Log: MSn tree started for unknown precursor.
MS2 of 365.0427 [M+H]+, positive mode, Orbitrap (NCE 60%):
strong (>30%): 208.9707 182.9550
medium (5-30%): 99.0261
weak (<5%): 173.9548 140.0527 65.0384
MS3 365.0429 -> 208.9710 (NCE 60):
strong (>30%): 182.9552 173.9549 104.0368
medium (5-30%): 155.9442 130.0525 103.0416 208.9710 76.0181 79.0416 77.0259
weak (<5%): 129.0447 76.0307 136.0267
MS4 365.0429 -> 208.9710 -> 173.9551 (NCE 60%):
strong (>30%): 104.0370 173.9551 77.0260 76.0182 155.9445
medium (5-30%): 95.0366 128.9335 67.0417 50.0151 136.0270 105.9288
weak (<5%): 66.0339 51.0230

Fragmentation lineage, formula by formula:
C15H18BrN4S+ -(C7H12N2S)-> C8H6BrN2+
Provide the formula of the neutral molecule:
C15H17BrN4S
Q: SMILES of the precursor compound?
Cc1nc(C)c(CCNCc2cn3ccc(Br)cc3n2)s1
